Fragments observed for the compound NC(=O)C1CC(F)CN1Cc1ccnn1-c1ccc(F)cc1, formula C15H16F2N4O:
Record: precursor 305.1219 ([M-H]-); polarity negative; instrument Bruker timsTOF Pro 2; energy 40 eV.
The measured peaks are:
{214.0782=10%; 188.0769=7%; 187.0677=15%; 175.0688=5%; 159.0385=6%; 134.0407=100%; 96.0451=6%; 95.0295=6%; 92.0241=2%}
CCS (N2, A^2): 165.4
